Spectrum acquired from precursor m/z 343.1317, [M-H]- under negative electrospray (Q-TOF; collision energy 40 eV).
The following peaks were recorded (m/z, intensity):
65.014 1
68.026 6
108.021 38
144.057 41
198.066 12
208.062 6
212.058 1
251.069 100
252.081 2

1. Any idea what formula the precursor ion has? C19H15N6O-
2. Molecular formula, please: C19H16N6O
3. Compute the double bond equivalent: 15
4. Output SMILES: n1c(NC(=O)c2ccc(-n3cnnc3)cc2)ccn1Cc1ccccc1
